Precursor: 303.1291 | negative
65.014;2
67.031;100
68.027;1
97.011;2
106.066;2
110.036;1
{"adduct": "[M-H]-", "candidate_formulas": "C15H20N4OS (+2.0 ppm), C8H17FN10S (+7.0 ppm), C7H19ClF2N8O (+8.3 ppm), C12H24N4OS2 (-9.1 ppm), C15H17FN4O2 (+9.3 ppm); 32 CHNOPSFCl formulas within 10 ppm", "formula": "C15H20N4OS", "fragments": "67.031 C3H3N2-", "groups": "amide, secondary amine, piperidine, thiophene, pyrazole", "smiles": "C1CCNCC1n1ccc(C(=O)NCCc2cccs2)n1", "instrument": "Bruker timsTOF Pro 2", "collision_energy": "40 eV", "ccs": "175.1"}
